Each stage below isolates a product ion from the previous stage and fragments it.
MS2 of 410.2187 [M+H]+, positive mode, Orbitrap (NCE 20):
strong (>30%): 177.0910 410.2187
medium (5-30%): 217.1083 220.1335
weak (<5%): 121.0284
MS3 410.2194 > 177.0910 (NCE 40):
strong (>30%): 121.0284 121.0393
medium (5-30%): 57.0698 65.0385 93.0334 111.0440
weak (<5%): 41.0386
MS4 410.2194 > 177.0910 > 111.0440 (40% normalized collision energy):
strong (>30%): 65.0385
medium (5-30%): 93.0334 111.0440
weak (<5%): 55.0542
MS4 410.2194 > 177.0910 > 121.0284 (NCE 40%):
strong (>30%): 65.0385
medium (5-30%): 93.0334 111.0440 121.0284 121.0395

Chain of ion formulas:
C22H28N5O3+ -(C11H15N5O)-> C11H13O2+ -(C4H8)-> C7H5O2+
So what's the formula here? C22H27N5O3
Structure, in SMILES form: CCCCOc1ccc(C(=O)NCCn2nc(-n3nc(C)cc3C)ccc2=O)cc1
